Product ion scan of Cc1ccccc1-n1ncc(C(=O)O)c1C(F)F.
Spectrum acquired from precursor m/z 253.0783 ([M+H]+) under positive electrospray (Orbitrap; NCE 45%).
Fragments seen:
strong (>30%): 91.0538 [C7H7+] 169.0758 [C11H9N2+]
medium (5-30%): 65.0383 123.0185 [C5H3N2O2+] 130.0648 142.0647 [C10H8N+] 145.0205 [C5H3F2N2O+] 157.0758 [C10H9N2+] 185.0708 [C11H9N2O+] 189.0819 [C11H10FN2+] 213.0655 [C12H9N2O2+]
